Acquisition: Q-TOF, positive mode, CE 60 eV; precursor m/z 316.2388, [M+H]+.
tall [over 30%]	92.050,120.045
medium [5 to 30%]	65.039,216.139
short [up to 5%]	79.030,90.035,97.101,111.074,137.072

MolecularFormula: C19H29N3O. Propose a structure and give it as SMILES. CC1CCC(Nc2ccc(C(=O)N3CCN(C)CC3)cc2)CC1.
